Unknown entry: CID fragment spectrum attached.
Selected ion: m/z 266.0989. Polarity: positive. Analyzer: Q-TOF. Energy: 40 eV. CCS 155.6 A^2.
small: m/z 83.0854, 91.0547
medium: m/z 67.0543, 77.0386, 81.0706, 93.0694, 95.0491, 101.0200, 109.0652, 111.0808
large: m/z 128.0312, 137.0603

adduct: [M+H]+
neutral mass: 265.0914
formula: C14H13F2NO2
smiles: Cc1oc(C)c(C(=O)Nc2ccc(F)cc2F)c1C
